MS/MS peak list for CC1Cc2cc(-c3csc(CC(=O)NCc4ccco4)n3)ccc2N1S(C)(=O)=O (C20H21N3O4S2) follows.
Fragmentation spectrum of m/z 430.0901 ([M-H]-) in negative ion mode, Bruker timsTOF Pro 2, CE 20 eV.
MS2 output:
Abundant, 30-100%	430.0893 [C20H20N3O4S2-] 351.1043 [C19H17N3O2S-]
Less abundant, 5-30%	316.1081 350.0954 [C19H16N3O2S-] 336.0806 [C18H14N3O2S-] 78.9858 [CH3O2S-]
Low abundance, 0-5%	352.1160 [C19H18N3O2S-]
CCS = 206.1
